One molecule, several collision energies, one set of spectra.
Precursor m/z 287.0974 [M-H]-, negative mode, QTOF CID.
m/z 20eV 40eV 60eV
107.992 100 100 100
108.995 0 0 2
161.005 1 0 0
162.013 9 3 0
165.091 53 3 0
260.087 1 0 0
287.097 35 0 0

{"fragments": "165.091 C8H11N3O-, 107.992 C5H2NS-", "formula": "C14H16N4OS", "smiles": "N#Cc1csc(CNc2nnc(CC3CCCC3)o2)c1", "name": "5-({[5-(cyclopentylmethyl)-1,3,4-oxadiazol-2-yl]amino}methyl)thiophene-3-carbonitrile"}
